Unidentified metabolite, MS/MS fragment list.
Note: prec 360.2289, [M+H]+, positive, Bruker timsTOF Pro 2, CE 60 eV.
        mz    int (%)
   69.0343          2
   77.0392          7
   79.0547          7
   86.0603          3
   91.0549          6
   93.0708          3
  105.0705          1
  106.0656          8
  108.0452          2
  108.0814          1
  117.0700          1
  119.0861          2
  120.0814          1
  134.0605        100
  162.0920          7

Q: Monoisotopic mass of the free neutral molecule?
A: 359.2209
Q: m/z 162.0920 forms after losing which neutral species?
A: C10H18N2O2
Q: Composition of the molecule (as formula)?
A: C20H29N3O3
Q: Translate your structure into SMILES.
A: Cn1ccc(C(=O)N2CCC(C3CCC(C(N)=O)O3)CC2)c1C1CCC1
